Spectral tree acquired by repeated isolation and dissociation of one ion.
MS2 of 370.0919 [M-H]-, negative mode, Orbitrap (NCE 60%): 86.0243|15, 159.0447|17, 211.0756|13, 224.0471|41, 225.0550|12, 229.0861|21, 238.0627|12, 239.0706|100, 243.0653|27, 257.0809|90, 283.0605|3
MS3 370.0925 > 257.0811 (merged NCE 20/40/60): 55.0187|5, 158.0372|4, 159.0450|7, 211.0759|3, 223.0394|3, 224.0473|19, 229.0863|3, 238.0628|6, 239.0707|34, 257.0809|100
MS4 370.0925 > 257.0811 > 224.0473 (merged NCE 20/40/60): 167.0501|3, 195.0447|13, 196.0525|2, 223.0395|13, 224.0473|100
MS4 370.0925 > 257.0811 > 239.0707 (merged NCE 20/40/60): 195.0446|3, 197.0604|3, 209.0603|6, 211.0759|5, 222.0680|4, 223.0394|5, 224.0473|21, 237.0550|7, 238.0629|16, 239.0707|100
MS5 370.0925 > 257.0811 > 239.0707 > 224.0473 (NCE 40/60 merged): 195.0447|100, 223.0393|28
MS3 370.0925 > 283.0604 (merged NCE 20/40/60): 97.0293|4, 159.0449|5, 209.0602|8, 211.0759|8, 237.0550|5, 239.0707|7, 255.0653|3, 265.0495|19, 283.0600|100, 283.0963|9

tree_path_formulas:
C19H16NO7- -(C4H3NO3)-> C15H13O4- -(CH5O)-> C14H8O3-
C19H16NO7- -(C4H3NO3)-> C15H13O4- -(H2O)-> C15H11O3- -(CH3)-> C14H8O3-
C19H16NO7- -(C3H5NO2)-> C16H11O5-
formula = C19H17NO7
smiles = NC(=O)C1=C(O)C2(O)C(=O)C3=C(O)c4c(O)cccc4CC3CC2CC1=O
name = Incyclinide
